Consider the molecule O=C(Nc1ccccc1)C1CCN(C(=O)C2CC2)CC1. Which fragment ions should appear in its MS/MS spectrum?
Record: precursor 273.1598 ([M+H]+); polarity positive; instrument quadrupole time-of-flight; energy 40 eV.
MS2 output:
69.0340 <13>(C4H5O+) 84.0811 <100>(C5H10N+) 110.0609 <4>(C6H8NO+) 112.0765 <70>(C6H10NO+) 137.0407 <10> 152.1078 <11>(C9H14NO+) 187.1235 <9>(C12H15N2+) 205.1331 <2>(C12H17N2O+)
